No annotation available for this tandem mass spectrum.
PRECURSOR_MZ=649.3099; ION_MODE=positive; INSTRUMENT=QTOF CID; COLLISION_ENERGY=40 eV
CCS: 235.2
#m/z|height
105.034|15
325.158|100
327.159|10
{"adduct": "[2M+H]+", "formula": "C16H24N2O3S", "smiles": "CCCS(=O)(=O)NCC1CCN(C(=O)c2ccccc2)CC1"}
